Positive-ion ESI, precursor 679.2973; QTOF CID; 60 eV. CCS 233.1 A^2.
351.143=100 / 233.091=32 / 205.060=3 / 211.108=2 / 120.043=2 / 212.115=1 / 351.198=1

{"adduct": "[2M+Na]+", "formula": "C17H20N4O3", "fragments": "351.143 C17H20N4NaO3+", "smiles": "NC(=O)C1CCN(C(=O)CCCc2nc(-c3ccccc3)no2)C1"}
